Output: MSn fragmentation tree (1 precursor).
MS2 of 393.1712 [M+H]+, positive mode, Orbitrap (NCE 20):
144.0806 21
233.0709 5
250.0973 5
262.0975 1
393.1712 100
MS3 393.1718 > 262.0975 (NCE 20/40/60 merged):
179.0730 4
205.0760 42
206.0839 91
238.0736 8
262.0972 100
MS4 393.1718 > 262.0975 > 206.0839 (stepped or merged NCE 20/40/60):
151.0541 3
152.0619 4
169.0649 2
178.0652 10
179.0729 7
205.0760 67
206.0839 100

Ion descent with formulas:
C25H21N4O+ -(C9H9N)-> C16H12N3O+ -(C2H2NO)-> C14H10N2+
formula	C25H20N4O
class	Quinolines and derivatives / Quinoline carboxamides
smiles	O=C(NCCc1c[nH]c2ccccc12)c1cc(-c2cccnc2)nc2ccccc12
